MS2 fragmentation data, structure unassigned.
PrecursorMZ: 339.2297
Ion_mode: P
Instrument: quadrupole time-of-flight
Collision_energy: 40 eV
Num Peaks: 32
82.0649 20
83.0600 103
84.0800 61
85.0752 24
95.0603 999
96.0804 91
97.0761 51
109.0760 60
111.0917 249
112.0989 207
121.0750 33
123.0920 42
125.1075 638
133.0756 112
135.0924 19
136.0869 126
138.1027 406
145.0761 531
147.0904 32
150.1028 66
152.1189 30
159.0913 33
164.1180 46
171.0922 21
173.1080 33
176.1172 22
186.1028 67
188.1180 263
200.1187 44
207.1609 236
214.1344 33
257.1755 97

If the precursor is [M+H]+, then M = 339.2297 - 1.0073 = 338.2224 Da.
Formula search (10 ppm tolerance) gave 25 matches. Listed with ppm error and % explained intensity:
C19H26N6 +1.6 ppm, 99%
C16H27FN6O -1.8 ppm, 95%
C18H31ClN4 -3.8 ppm, 75%
C16H30N6S -8.4 ppm, 93%
C19H31FN2S +9.5 ppm, 70%
With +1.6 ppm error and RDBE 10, C19H26N6 fits the fragments better than the alternatives.
Fragment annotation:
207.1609 C11H19N4+, loss of C8H8N2
188.1180 C11H14N3+, loss of C8H13N3
145.0761 C9H9N2+, loss of C10H18N4
138.1027 C7H12N3+, loss of C12H15N3
125.1075 C7H13N2+, loss of C12H14N4
111.0917 C6H11N2+, loss of C13H16N4
95.0603 C5H7N2+, loss of C14H20N4
Fragmentation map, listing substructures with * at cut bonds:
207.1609 *CN1CCCN(Cc2nccn2C)CC1
145.0761 *Cc1nc2ccccc2n1C
125.1075 *CN1CCCN(C*)CC1
95.0603 *Cc1nccn1C
So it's Cn1ccnc1CN1CCCN(Cc2nc3ccccc3n2C)CC1, which fits C19H26N6.
